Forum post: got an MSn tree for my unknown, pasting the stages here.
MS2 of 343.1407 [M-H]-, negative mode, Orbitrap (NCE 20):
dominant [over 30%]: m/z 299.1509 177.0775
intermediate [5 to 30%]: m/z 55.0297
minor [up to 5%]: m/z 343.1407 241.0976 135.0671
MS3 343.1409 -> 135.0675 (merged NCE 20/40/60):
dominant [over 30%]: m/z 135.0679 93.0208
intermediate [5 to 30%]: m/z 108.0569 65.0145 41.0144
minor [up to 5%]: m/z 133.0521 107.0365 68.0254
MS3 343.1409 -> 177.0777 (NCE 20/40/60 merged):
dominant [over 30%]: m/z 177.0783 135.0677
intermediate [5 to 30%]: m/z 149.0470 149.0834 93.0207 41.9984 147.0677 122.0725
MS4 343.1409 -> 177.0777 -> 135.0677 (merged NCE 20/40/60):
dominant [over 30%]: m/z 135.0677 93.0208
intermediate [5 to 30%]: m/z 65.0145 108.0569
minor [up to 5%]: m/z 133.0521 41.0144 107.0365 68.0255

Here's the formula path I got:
C17H19N4O4- -(C11H12O4)-> C6H7N4-
C17H19N4O4- -(C9H10O3)-> C8H9N4O- -(C2H2O)-> C6H7N4-
1. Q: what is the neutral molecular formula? C17H20N4O4
2. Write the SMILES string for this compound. n1(C)cnnc1C1CCCN1C(=O)c1cc(C(=O)O)c(OC)cc1C
